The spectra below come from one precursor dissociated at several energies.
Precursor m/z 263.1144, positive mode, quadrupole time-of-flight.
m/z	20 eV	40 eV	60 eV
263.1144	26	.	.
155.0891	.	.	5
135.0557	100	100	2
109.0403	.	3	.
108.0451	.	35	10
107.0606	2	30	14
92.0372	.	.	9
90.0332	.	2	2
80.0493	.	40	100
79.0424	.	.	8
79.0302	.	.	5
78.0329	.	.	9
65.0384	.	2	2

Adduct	[M+H]+
Formula	C12H14N4O3
Smiles	CCc1ncncc1C(=O)NC1CCC(=O)NC1=O
